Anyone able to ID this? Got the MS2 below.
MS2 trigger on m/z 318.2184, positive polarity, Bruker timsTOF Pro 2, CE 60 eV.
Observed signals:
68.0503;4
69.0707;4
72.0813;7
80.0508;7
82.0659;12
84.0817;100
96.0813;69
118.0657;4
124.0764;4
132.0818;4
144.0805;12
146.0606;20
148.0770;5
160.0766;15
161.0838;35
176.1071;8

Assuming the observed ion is [M+H]+, M is 318.2184 - 1.0073 = 317.2111 Da.
Searched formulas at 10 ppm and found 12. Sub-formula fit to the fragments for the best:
C18H27N3O2 +2.5 ppm, 100%
C13H28ClN7 +5.2 ppm, 80%
C13H25F2N7 -8.9 ppm, 84%
Annotation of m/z 148.0770 as C9H10NO+ requires C18H27N3O2; C13H25F2N7 cannot supply it.
Fragment-based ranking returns C18H27N3O2; error = +2.5 ppm, RDBE = 7.
Breaking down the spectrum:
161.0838 C10H11NO+, loss of C8H17N2O
160.0766 C10H10NO+, loss of C8H18N2O
146.0606 C9H8NO+, loss of C9H20N2O
96.0813 C6H10N+, loss of C12H18N2O2
84.0817 C5H10N+, loss of C13H18N2O2; tetrahydropyridinium (piperidine type)
Fragment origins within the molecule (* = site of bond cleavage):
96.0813 *CN1CCC(*)CC1
84.0817 *C1CCN(*)CC1
It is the C18H27N3O2 compound drawn as COc1ccccc1NC1CCN(CC(=O)N(C)C2CC2)CC1.
